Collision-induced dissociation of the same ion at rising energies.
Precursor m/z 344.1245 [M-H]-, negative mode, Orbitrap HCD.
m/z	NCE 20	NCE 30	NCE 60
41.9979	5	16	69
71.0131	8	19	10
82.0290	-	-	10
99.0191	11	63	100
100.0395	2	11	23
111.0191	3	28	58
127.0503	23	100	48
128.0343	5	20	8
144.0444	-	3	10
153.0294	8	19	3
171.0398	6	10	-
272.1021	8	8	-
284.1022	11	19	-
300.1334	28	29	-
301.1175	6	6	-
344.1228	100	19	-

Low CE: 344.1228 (C17H18N3O5-) most intense. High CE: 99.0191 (C3H3N2O2-) most intense.
- What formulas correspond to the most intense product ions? 300.1334 C16H18N3O3-, 284.1022 C15H14N3O3-, 171.0398 C6H7N2O4-, 153.0294 C6H5N2O3-, 128.0343 C5H6NO3-, 127.0503 C5H7N2O2-, 111.0191 C4H3N2O2-, 100.0395 C4H6NO2-
- Give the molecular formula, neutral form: C17H19N3O5
- In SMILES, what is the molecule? COc1ccc2[nH]cc(CCN3C(=O)NC(CCC(=O)O)C3=O)c2c1
